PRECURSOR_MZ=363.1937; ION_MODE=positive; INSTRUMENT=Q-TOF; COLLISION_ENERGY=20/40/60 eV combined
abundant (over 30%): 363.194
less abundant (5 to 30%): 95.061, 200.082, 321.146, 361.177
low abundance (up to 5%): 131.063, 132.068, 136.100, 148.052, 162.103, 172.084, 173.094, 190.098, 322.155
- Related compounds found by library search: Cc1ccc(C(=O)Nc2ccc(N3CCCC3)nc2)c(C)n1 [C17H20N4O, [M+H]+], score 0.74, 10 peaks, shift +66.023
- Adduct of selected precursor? [M+H]+
- Candidate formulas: C20H22N6O (+2.5 ppm), C10H28F2N8S2 (+4.9 ppm), C17H26N6OS (-6.8 ppm), C18H32Cl2N2O (-7.6 ppm), C12H29F2N4O4P (-8.4 ppm); 55 CHNOPSFCl formulas within 10 ppm
- Based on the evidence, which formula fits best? C20H22N6O
- Identify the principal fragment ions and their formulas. 321.146 C17H17N6O+, 200.082 C11H10N3O+, 95.061 C5H7N2+
- Anyone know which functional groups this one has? amide, pyridine, pyrrolidine, pyrazole
- Annotated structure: Cc1cc(C)n(-c2ccc(C(=O)Nc3ccc(N4CCCC4)nc3)cn2)n1
- Compound: 6-(3,5-dimethyl-1H-pyrazol-1-yl)-N-[6-(pyrrolidin-1-yl)pyridin-3-yl]pyridine-3-carboxamide
